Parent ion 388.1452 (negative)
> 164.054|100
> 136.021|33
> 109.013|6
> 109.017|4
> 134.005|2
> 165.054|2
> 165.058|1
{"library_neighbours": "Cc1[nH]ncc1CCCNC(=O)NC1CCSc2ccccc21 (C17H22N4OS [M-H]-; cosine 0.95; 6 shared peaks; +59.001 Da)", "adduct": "[M+HCOO]-", "candidate_formulas": "C17H21N5OS (+0.9 ppm), C15H28Cl2FNO2 (-3.3 ppm), C16H26ClN3OS (-4.4 ppm), C9H20ClF2N9O (+6.6 ppm); 50 CHNOPSFCl formulas within 10 ppm", "formula": "C17H21N5OS", "precursor_ion": "C18H22N5O3S-", "fragments": "164.054 C9H10NS-, 136.021 C7H6NS-, 109.013 C6H5S-", "smiles": "O=C(NCc1nnc2n1CCCC2)NC1CCSc2ccccc21", "instrument": "Bruker timsTOF Pro 2", "collision_energy": "40 eV", "ccs": "191.9"}
